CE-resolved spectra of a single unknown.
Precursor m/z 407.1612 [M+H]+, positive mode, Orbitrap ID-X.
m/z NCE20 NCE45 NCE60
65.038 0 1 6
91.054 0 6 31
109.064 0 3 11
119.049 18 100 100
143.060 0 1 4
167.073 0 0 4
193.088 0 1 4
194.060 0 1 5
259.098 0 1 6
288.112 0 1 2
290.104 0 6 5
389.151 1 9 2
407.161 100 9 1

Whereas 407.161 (C24H19N6O+) is the most intense fragment under gentle conditions, 119.049 (C8H7O+) prevails under harsh ones.
Major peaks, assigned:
119.049 C8H7O+, 91.054 C7H7+
Assigned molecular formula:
C24H18N6O
Annotated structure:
c1ccc(-c2nnc3ccc(-c4ccc(NC(=O)c5ccccc5C)cc4)nn23)nc1
